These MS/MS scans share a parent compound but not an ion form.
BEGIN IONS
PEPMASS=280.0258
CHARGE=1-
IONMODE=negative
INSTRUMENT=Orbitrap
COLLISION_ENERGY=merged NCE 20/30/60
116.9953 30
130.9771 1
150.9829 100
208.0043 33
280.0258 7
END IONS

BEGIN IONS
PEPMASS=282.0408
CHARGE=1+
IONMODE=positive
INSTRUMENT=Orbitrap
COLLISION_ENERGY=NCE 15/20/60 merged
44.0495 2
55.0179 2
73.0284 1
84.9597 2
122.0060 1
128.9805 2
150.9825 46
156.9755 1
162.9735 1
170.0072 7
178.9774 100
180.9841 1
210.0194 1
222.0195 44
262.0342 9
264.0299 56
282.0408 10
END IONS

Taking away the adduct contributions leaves 281.0331 from 280.0258 as [M-H]-, 281.0335 from 282.0408 as [M+H]+.
1. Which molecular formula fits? C10H10F3NO3S
2. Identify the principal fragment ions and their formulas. from the [M+H]+ precursor, 264.0299 C10H9F3NO2S+; 262.0342 C10H10F2NO3S+; 222.0195 C8H7F3NOS+; 178.9774 C6H2F3OS+; 150.9825 C5H2F3S+
3. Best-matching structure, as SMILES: CN(CCC(=O)O)C(=O)c1ccsc1C(F)(F)F
